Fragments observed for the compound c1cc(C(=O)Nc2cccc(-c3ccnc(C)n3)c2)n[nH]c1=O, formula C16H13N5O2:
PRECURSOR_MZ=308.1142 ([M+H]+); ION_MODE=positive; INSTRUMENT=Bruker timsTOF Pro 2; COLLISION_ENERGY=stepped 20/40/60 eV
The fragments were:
    {89.0390, 36}
    {93.0453, 27} "C5H5N2+"
    {95.0243, 51} "C4H3N2O+"
    {97.0398, 46} "C4H5N2O+"
    {101.0388, 29}
    {116.0500, 244}
    {123.0195, 90} "C5H3N2O2+"
    {144.0449, 386}
    {169.0763, 23} "C11H9N2+"
    {186.1029, 296} "C11H12N3+"
    {212.0825, 948} "C12H10N3O+"
    {290.1043, 20} "C16H12N5O+"
    {308.1146, 999} "C16H14N5O2+"
Collision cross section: 180.3
